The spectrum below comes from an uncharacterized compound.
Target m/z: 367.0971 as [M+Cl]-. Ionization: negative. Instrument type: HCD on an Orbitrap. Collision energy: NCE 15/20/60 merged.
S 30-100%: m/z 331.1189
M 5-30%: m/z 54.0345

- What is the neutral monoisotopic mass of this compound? 332.1273
- Formula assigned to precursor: C19H16ClN4O2-
- Exercise: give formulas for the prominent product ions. 331.1189 C19H15N4O2-
- Note: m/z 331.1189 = C19H15N4O2-
- What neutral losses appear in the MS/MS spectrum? ClH (hydrogen chloride) to 331.1189
- Which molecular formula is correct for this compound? C19H16N4O2
- Calculate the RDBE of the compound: 14
- Substructures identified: amide; benzene ring; pyrazole
- Assigned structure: Cc1cc(C(=O)Nc2cccc(-c3nc4ccccc4o3)c2)n(C)n1
